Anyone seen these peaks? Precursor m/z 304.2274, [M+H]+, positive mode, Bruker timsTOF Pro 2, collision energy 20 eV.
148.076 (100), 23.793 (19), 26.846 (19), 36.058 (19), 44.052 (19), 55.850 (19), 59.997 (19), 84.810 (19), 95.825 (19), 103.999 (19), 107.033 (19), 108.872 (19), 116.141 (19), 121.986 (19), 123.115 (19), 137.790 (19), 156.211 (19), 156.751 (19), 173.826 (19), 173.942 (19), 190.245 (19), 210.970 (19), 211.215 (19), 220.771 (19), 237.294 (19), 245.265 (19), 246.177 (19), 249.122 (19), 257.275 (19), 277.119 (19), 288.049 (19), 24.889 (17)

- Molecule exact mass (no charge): 303.2198
- Elemental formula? C19H29NO2
- What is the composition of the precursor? C19H30NO2+
- Identify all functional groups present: amide, alcohol, benzene ring
- Putative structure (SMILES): CC(C)c1cccc(CC(=O)NCC2(O)CCCC2(C)C)c1
- Name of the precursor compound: N-[(1-hydroxy-2,2-dimethylcyclopentyl)methyl]-2-[3-(propan-2-yl)phenyl]acetamide
